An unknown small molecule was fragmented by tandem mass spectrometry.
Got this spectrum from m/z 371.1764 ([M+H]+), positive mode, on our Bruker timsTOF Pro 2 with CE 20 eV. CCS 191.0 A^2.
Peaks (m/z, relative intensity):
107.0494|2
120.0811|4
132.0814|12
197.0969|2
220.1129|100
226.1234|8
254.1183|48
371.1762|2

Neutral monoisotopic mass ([M+H]+): 371.1764 - 1.0073 = 370.1691 Da
The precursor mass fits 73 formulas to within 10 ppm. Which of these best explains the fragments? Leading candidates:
C21H23FN2O3 -0.4 ppm, 100%
C24H22N2O2 +2.7 ppm, 100%
C14H20F2N8O2 +3.8 ppm, 100%
Tie-break: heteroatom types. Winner C24H22N2O2 (+2.7 ppm, RDBE 15); runner-up C21H23FN2O3 needs more element kinds.
Major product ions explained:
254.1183 C16H16NO2+, loss of C8H7N
226.1234 C15H16NO+, loss of C9H7NO
220.1129 C16H14N+, loss of C8H9NO2
132.0814 C9H10N+, loss of C15H13NO2
120.0811 C8H10N+, loss of C16H13NO2
Give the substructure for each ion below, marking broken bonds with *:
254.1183 *C(CNC(=O)COc1ccccc1)c1ccccc1
220.1129 *CC(c1ccccc1)c1c[nH]c2ccccc12
132.0814 *C(*)c1c[nH]c2ccccc12
120.0811 *NCC(*)c1ccccc1
These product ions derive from c1ccc(OCC(=O)NCC(c2ccccc2)c2c[nH]c3ccccc23)cc1, molecular formula C24H22N2O2.
